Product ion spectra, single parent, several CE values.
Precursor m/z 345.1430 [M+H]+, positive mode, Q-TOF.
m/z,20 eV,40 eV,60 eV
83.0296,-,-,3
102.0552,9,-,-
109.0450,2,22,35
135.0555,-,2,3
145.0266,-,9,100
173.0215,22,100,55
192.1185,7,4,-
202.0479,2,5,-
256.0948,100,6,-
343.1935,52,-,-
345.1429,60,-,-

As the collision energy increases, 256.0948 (C13H13F3NO+) gives way to 145.0266 (C7H4F3+) as the dominant ion.
1. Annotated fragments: 256.0948 C13H13F3NO+; 173.0215 C8H4F3O+; 145.0266 C7H4F3+; 109.0450 C7H6F+
2. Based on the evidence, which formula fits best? C16H19F3N2O3
3. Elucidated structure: CN(CC(=O)O)C1CCN(C(=O)c2cccc(C(F)(F)F)c2)CC1
